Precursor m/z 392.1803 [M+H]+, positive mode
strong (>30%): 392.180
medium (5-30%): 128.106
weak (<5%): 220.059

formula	C20H26FN3O2S
fragments	220.059 C12H11FNS+, 128.106 C7H14NO+
smiles	COCCN1CCC(NC(=O)C(C)(C)c2csc(-c3ccccc3F)n2)C1
instrument	Orbitrap ID-X
collision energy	20% (normalized)
